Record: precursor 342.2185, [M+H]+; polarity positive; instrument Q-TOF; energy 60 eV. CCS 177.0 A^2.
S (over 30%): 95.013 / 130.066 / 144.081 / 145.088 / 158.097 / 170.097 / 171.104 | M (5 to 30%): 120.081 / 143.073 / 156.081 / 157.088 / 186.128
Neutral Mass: 341.2103
Precursor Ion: C20H28N3O2+
Formula: C20H27N3O2
Rdbe: 9
Smiles: Cc1ccc(NC2CCN(C(=O)c3ccoc3)CC2)c(CN(C)C)c1
Name: N-{2-[(dimethylamino)methyl]-4-methylphenyl}-1-(furan-3-carbonyl)piperidin-4-amine
